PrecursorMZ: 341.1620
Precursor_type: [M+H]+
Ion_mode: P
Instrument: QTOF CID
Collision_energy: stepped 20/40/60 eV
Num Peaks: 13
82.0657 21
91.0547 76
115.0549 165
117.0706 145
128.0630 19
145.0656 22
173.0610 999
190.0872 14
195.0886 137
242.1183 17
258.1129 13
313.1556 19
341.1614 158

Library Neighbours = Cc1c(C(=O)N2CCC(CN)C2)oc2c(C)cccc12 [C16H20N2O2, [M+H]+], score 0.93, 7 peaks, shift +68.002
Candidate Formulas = C12H22F2N4O5 (-3.2 ppm), C18H20N4O3 (+3.5 ppm), C10H25ClN8OS (-3.9 ppm), C15H24N4O3S (-6.4 ppm); 49 CHNOPSFCl formulas within 10 ppm
Formula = C18H20N4O3
Precursor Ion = C18H21N4O3+
Fragments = 195.0886 C8H11N4O2+, 173.0610 C11H9O2+, 117.0706 C9H9+, 115.0549 C9H7+
Rdbe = 11
Smiles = Cc1c(C(=O)N2CCC(O)(Cn3ccnn3)C2)oc2c(C)cccc12
Name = 1-(3,7-dimethyl-1-benzofuran-2-carbonyl)-3-[(1H-1,2,3-triazol-1-yl)methyl]pyrrolidin-3-ol
